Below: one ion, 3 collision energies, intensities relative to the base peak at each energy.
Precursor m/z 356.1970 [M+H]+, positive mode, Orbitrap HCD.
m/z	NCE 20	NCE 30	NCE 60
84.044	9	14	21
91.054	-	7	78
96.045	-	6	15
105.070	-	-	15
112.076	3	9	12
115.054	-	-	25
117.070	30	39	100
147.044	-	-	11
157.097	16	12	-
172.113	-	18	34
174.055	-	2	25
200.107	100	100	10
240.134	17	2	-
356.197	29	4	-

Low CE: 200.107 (C13H14NO+) most intense. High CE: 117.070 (C9H9+) most intense.
FRAGMENTS: 240.134 C11H18N3O3+, 200.107 C13H14NO+, 174.055 C10H8NO2+, 172.113 C12H14N+, 157.097 C7H13N2O2+, 147.044 C9H7O2+, 117.070 C9H9+, 115.054 C9H7+
FORMULA: C20H25N3O3
SMILES: N1(C2CC2c2ccccc2)CC(NC(=O)C2(C)CCC(=O)NC2)CC1=O
